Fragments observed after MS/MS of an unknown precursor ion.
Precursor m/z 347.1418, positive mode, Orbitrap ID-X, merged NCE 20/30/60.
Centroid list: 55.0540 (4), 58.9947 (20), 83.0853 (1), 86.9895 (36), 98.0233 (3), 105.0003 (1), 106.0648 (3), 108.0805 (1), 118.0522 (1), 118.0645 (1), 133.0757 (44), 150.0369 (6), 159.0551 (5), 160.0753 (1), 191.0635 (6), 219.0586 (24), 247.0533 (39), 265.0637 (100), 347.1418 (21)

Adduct [M+H]+ -> M = 347.1418 - 1.0073 = 346.1345 Da
Q: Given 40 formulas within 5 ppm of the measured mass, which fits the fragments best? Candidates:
C10H18N8O6 -1.2 ppm, 79%
C18H22N2O3S -1.7 ppm, 100%
C9H24FN6O3PS -2.0 ppm, 80%
The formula C18H22N2O3S best accounts for the observed fragments, at -1.7 ppm and RDBE 9.
Fragment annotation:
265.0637 C12H13N2O3S+, loss of C6H10
247.0533 C12H11N2O2S+, loss of C6H12O
219.0586 C11H11N2OS+, loss of C7H12O2
191.0635 C10H11N2S+, loss of C8H12O3
133.0757 C8H9N2+, loss of C10H14O3S
86.9895 C3H3OS+, loss of C15H20N2O2
58.9947 C2H3S+, loss of C16H20N2O3
The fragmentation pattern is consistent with C(C(=O)O)C1SC(=Nc2ccc(C)cc2)N(C2CCCCC2)C1=O, formula C18H22N2O3S.
